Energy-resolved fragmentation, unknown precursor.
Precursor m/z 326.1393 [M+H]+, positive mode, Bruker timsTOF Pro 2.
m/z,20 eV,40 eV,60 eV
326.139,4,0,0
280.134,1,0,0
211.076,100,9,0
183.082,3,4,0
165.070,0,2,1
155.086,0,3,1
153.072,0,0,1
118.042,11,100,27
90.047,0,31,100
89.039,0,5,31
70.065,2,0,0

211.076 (C14H11O2+) dominates at low energy and 90.047 (C7H6+) at high energy.
Major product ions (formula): 211.076 C14H11O2+, 118.042 C8H6O+, 90.047 C7H6+, 89.039 C7H5+
Which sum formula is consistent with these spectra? C19H19NO4
Putative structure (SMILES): O=C(O)C1CCCN1C(=O)c1ccc(COc2ccccc2)cc1
Identify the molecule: (2R)-1-[4-(phenoxymethyl)benzoyl]pyrrolidine-2-carboxylic acid
